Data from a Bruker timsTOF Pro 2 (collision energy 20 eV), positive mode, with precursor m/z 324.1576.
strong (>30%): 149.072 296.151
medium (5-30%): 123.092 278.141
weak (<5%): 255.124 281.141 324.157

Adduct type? [M+H]+. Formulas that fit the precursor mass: C16H17N7O (+2.7 ppm), C15H24F3NOS (-8.5 ppm), C18H26ClNS (+8.9 ppm); 35 CHNOPSFCl formulas within 10 ppm. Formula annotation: C16H17N7O. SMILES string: Cc1nnnn1-c1cccc(NC(=O)c2ccc(N(C)C)nc2)c1. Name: 6-(dimethylamino)-N-[3-(5-methyl-1H-1,2,3,4-tetrazol-1-yl)phenyl]pyridine-3-carboxamide.
